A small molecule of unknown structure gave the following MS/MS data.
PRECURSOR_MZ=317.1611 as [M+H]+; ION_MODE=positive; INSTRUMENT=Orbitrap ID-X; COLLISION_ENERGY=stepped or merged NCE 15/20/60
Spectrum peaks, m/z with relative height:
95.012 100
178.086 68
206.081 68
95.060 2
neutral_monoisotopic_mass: 316.1535
Neutral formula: C16H20N4O3
Double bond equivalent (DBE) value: 9
2D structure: Cn1nccc1CNC(=O)C1CCCCN1C(=O)c1ccco1
